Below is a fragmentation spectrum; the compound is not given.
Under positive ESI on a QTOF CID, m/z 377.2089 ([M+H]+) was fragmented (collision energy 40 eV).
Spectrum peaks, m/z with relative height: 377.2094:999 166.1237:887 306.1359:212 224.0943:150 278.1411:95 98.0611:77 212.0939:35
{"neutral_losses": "C4H9N (pyrrolidine) to 306.1359", "formula": "C21H24N6O", "smiles": "O=C(C1CCN(c2cc(-c3ccccc3)nc3ncnn23)CC1)N1CCCC1"}
